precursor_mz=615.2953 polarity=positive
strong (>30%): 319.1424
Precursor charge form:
[2M+Na]+
Monoisotopic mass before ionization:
296.1525
Which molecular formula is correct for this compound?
C18H20N2O2
Instrument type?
Bruker timsTOF Pro 2
Collision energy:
20 eV
CCS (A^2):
256.7
